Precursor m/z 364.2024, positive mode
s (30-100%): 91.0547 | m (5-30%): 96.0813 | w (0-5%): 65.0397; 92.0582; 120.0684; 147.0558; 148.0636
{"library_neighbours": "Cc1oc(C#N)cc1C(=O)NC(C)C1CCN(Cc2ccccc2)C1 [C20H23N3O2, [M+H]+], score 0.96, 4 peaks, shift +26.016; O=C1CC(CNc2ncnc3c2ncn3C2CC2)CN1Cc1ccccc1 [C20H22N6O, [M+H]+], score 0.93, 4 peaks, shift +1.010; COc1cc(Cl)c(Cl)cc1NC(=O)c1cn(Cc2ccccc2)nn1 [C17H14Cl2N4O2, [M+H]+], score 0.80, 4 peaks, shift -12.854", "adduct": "[M+H]+", "formula": "C22H25N3O2", "diagnostic_ions": "91.0547 = benzyl/tropylium", "smiles": "CC1(C(=O)Nc2ccc3c(c2)CC(=O)N3)CCN(Cc2ccccc2)CC1", "instrument": "Bruker timsTOF Pro 2", "collision_energy": "60 eV", "ccs": "202.5"}
